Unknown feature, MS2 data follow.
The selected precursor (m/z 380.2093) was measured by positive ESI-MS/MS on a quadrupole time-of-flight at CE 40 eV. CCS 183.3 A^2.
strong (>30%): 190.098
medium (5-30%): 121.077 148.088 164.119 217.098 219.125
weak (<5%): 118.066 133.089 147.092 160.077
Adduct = [M+H]+
Fragments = 219.125 C11H15N4O+, 190.098 C10H12N3O+, 121.077 C7H9N2+
Formula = C21H25N5O2
Smiles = O=C(NCC(=O)N1CCCc2ccccc21)N1CCN(c2ccccn2)CC1
